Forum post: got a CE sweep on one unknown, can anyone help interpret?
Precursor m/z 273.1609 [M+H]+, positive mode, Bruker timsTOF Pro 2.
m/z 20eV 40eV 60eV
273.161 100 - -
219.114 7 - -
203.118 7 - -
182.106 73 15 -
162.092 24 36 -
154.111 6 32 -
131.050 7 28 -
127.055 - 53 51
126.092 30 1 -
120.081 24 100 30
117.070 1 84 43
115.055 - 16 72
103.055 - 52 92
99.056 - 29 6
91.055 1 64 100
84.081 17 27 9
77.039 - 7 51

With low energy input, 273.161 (C16H21N2O2+) is the prominent product ion; with high energy input, 91.055 (C7H7+) is.
Question: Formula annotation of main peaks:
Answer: 182.106 C9H14N2O2+, 162.092 C10H12NO+, 154.111 C8H14N2O+, 131.050 C9H7O+, 126.092 C7H12NO+, 120.081 C8H10N+, 117.070 C9H9+, 115.055 C9H7+
Question: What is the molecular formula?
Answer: C16H20N2O2
Question: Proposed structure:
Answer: O=C1CCN(CC2CC2)C(=O)C(Cc2ccccc2)N1
Question: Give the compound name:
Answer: (3S)-3-benzyl-1-(cyclopropylmethyl)-1,4-diazepane-2,5-dione
